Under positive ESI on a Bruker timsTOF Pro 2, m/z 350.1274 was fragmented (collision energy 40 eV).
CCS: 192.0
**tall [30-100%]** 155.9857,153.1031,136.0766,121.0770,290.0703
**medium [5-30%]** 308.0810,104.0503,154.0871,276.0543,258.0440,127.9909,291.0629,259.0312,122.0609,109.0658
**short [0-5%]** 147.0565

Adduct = [M+H]+
Neutral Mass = 349.1193
Formula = C17H20ClN3O3
Name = 5-chloro-N-[4-(2-methoxyethyl)pyridin-2-yl]-6-(propan-2-yloxy)pyridine-3-carboxamide
Smiles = COCCc1ccnc(NC(=O)c2cnc(OC(C)C)c(Cl)c2)c1
